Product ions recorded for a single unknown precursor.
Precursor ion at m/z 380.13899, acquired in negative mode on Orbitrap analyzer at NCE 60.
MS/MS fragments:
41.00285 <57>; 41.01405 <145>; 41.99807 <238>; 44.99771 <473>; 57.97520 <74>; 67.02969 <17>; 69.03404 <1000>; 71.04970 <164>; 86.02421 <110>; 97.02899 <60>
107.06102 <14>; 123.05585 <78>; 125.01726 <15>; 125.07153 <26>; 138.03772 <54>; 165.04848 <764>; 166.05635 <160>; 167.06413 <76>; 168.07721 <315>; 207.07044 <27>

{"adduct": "[M+HCOO]-", "neutral_mass": "335.1416", "precursor_ion": "C16H22N5O4S-", "fragments": "123.05585 C6H7N2O-, 97.02899 C5H5O2-, 86.02421 C3H4NO2-, 71.04970 C4H7O-, 69.03404 C4H5O-, 41.99807 CNO-, 41.00285 C2HO-", "diagnostic_ions": "41.99807 = cyanate", "formula": "C15H21N5O2S", "rdbe": "8", "groups": "amide; alcohol; aniline nitrogen; piperidine; imidazole", "smiles": "NC(=O)C1(O)CCN(c2nn3cc(C4CCCC4)nc3s2)CC1"}
